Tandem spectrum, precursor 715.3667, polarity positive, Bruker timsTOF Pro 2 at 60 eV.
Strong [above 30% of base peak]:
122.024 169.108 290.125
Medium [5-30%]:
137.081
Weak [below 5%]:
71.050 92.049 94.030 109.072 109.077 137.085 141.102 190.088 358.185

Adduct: [2M+H]+
Neutral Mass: 357.1801
Formula: C18H23N5O3
Precursor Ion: C36H47N10O6+
Groups: amide, methoxy, pyridine, pyrrolidine
Smiles: COC1CN(C(=O)c2ccc(OC3CCCC3)nc2)CC1c1c[nH]nn1
